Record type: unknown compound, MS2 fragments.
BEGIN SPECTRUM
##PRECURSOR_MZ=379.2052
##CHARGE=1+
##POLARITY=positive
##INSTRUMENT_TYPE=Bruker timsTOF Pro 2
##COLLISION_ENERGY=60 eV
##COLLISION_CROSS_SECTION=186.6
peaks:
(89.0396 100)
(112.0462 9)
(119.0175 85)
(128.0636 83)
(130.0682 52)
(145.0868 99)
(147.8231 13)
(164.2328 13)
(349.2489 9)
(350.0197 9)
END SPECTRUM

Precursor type [M+H]+; M(neutral) = 379.2052 - 1.0073 = 378.1979 Da.
Within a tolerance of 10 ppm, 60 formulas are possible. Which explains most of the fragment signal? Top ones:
C18H24F2N6O -0.1 ppm, 91%
C20H30N2O3S +0.6 ppm, 89%
C15H25F3N6O2 -3.1 ppm, 91%
C17H28F2N2O5 +3.4 ppm, 91%
Fragment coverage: C20H30N2O3S equals C18H24F2N6O. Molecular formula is C20H30N2O3S (+0.6 ppm, RDBE 7).
Fragments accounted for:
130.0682 C6H12NS+, loss of C14H19NO3
128.0636 C10H8+, loss of C10H23N2O3S
119.0175 C4H7O2S+, loss of C16H24N2O
89.0396 C7H5+, loss of C13H26N2O3S
Conclusion: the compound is CCN(Cc1ccc(C(=O)N(C2CC2)C2CCS(=O)(=O)C2)cc1)C(C)C, formula C20H30N2O3S.
